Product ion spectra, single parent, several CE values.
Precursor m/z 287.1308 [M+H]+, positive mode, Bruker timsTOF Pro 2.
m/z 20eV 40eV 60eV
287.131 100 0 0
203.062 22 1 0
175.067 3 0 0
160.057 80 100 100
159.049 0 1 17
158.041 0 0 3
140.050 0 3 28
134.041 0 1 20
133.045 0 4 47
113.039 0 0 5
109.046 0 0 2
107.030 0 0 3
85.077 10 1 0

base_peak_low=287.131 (C15H16FN4O+); base_peak_high=160.057 (C10H7FN+)
- Elemental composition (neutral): C15H15FN4O
- Output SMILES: c1ccc2cc(F)cc(CNc3nnc(CCC)o3)c2n1
- Which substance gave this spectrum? N-[(6-fluoroquinolin-8-yl)methyl]-5-propyl-1,3,4-oxadiazol-2-amine
